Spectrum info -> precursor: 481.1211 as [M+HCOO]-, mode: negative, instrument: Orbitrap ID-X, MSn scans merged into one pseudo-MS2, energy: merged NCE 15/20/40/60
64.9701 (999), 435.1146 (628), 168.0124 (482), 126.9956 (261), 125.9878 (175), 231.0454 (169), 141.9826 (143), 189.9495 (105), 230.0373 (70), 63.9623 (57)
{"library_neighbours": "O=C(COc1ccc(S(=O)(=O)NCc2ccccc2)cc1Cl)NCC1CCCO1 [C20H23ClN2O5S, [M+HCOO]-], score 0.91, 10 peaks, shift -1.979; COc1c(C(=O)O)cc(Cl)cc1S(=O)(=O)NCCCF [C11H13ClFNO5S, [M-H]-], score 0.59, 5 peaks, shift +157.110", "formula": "C21H25ClN2O4S", "fragments": "435.1146 C21H24ClN2O4S-; 168.0124 C7H6NO2S-; 126.9956 C6H4ClO-; 125.9878 C6H3ClO-; 64.9701 HO2S-", "name": "4-[2-(1-azepanyl)-2-oxoethoxy]-N-benzyl-3-chlorobenzenesulfonamide", "smiles": "O=C(COc1ccc(S(=O)(=O)NCc2ccccc2)cc1Cl)N1CCCCCC1"}
